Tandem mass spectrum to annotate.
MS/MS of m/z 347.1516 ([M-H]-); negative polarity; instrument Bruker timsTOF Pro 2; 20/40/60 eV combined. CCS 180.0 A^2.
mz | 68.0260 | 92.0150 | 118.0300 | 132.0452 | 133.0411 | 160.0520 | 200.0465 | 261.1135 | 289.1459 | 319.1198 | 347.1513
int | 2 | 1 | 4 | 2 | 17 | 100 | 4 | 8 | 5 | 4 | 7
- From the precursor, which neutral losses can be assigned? C2H4 (ethylene) to 319.1198
- Elemental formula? C20H20N4O2
- Structure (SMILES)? O=C(COc1cccc(-n2cncn2)c1)NC1(c2ccccc2)CCC1
